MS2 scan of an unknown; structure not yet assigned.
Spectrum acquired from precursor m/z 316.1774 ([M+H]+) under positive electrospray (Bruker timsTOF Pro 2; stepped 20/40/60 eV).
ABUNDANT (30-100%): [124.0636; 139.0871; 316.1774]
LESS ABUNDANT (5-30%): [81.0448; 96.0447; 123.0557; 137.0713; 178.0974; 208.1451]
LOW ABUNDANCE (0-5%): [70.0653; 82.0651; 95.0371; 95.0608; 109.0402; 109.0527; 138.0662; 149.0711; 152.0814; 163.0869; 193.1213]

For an [M+H]+ ion, the uncharged species has mass 316.1774 - 1.0073 = 315.1701 Da.
Of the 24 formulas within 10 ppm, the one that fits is C16H21N5O2 (+1.9 ppm, RDBE 9).
Explaining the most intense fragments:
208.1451 C11H18N3O+, loss of C5H4N2O
178.0974 C9H12N3O+, loss of C7H10N2O
139.0871 C7H11N2O+, loss of C9H11N3O
137.0713 C7H9N2O+, loss of C9H13N3O
123.0557 C6H7N2O+, loss of C10H15N3O
96.0447 C5H6NO+, loss of C11H16N4O
81.0448 C4H5N2+, loss of C12H17N3O2
Likely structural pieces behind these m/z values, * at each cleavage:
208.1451 *N1CCC(Oc2cccnc2N(C)C)C1
178.0974 *C1CCN(C(=O)Cn2cccn2)C1
139.0871 *Oc1cccnc1N(C)C
137.0713 *Oc1cccnc1N(C)C
Identification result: 1-(3-{[2-(dimethylamino)pyridin-3-yl]oxy}pyrrolidin-1-yl)-2-(1H-pyrazol-1-yl)ethan-1-one (C16H21N5O2) with SMILES CN(C)c1ncccc1OC1CCN(C(=O)Cn2cccn2)C1.
